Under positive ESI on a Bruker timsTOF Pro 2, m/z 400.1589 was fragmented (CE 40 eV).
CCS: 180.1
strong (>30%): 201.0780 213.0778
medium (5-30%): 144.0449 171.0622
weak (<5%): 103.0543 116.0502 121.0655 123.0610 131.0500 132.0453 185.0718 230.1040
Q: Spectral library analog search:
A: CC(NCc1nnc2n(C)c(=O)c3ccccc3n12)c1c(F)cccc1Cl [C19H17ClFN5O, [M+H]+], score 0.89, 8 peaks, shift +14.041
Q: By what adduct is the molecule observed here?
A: [M+H]+
Q: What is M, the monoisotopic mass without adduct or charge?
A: 399.1507
Q: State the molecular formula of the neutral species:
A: C20H19F2N5O2
Q: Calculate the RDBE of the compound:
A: 13
Q: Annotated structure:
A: CC(NCc1nnc2n(C)c(=O)c3ccccc3n12)c1cccc(OC(F)F)c1
